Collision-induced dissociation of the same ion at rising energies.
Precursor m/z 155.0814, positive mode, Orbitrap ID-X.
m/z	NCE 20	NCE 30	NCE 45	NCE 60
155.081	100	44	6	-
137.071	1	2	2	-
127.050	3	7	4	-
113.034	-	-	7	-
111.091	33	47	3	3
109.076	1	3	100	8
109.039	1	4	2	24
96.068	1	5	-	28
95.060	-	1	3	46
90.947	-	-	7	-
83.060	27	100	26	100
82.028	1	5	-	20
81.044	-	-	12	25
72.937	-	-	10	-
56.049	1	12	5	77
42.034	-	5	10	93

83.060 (C4H7N2+) becomes the base peak at high energy, while 155.081 (C7H11N2O2+) holds that role at low energy.
1. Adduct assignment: [M+H]+
2. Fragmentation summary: 111.091 C6H11N2+, 109.076 C6H9N2+, 109.039 C5H5N2O+, 96.068 C5H8N2+, 95.060 C5H7N2+, 83.060 C4H7N2+, 81.044 C4H5N2+
3. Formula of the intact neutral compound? C7H10N2O2
4. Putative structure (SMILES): CCc1nn(C)cc1C(=O)O
